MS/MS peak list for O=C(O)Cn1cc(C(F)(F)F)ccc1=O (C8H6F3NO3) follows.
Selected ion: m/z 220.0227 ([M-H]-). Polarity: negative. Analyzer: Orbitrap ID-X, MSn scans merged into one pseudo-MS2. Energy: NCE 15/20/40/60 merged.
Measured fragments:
intense: 41.9983 [CNO-] 110.0410 129.0156 [C6H3F2O-] 176.0324 [C7H5F3NO-]
moderate: 61.0082 64.0190 [C4H2N-] 88.0191 [C6H2N-] 89.0031 [C6HO-] 90.0348 [C6H4N-] 112.0003 [C5F2N-] 128.0316 [C6H4F2N-] 132.0064 [C5HF3N-] 133.0143 [C5H2F3N-] 136.0202 [C7H3FNO-] 156.0264 [C7H4F2NO-] 161.0092 [C6H2F3NO-]
